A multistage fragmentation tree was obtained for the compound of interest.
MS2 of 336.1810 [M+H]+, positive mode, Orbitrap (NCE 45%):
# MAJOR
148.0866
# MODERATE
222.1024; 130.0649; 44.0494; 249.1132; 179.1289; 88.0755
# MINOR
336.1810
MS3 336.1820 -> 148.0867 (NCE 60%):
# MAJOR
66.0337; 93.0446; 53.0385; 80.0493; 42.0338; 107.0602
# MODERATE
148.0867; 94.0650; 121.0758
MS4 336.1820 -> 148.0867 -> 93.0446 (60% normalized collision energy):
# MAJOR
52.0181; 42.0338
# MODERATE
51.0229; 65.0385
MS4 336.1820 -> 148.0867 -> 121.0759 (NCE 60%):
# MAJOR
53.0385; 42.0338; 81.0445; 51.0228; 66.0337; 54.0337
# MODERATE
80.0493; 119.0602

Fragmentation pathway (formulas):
C19H22N5O+ -(C11H12N2O)-> C8H10N3+ -(C3H5N)-> C5H5N2+
C19H22N5O+ -(C11H12N2O)-> C8H10N3+ -(CHN)-> C7H9N2+
MolecularFormula: C19H21N5O. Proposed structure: O=C(Cc1c[nH]c2ccccc12)N(C)C1CN(c2ccc(C)nn2)C1.
